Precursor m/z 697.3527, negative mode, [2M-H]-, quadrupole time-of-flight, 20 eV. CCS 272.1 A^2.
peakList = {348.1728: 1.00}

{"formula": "C18H24FN3O3"}
